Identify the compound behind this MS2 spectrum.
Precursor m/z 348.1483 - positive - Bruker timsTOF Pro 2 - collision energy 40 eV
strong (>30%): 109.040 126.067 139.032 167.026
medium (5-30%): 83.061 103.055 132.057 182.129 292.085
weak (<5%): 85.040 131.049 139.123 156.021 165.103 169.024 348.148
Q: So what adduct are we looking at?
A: [M+H]+
Q: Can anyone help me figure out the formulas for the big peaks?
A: 167.026 C9H8ClO+; 126.067 C5H8N3O+; 109.040 C5H5N2O+
Q: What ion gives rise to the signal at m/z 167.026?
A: C9H8ClO+
Q: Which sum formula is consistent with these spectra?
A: C18H22ClN3O2
Q: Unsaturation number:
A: 9
Q: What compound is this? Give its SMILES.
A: Cc1c(C(=O)NC2CCOc3c(Cl)cccc32)cnn1CC(C)C
